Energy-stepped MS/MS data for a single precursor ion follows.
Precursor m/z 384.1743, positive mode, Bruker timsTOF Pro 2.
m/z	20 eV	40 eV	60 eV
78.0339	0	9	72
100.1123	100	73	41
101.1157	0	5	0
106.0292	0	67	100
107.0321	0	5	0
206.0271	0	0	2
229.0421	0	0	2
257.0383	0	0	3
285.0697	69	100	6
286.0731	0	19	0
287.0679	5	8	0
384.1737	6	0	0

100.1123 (C6H14N+) is most intense at low collision energy but is overtaken by 106.0292 (C6H4NO+) at high collision energy.
1. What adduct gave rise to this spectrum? [M+H]+
2. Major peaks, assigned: 285.0697 C15H13N2O2S+; 106.0292 C6H4NO+; 100.1123 C6H14N+; 78.0339 C5H4N+
3. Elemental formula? C21H25N3O2S
4. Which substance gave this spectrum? N-[3-(3-ethylpyrrolidine-1-carbonyl)-4,5,6,7-tetrahydro-1-benzothiophen-2-yl]pyridine-3-carboxamide
5. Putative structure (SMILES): O=C(Nc1sc2c(c1C(=O)N1CCC(CC)C1)CCCC2)c1cccnc1
